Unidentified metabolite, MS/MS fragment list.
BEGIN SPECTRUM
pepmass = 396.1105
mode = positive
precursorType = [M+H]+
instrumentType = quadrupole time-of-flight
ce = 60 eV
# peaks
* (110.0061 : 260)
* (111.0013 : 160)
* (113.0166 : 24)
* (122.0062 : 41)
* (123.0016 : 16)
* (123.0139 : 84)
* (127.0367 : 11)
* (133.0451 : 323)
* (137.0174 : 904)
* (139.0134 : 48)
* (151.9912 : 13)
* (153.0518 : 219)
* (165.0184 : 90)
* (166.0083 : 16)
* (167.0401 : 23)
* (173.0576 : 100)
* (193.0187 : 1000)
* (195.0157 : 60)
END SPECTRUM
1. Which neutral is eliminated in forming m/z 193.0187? C10H12F3N
2. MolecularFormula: C17H16F3N5OS
3. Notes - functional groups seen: urea, benzene ring, pyrazole, thiazole, trifluoromethyl
4. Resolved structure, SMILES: CC(c1cccc(C(F)(F)F)c1)N(C)C(=O)Nc1c[nH]nc1-c1nccs1
5. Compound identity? 1-methyl-3-[3-(1,3-thiazol-2-yl)-1H-pyrazol-4-yl]-1-{1-[3-(trifluoromethyl)phenyl]ethyl}urea
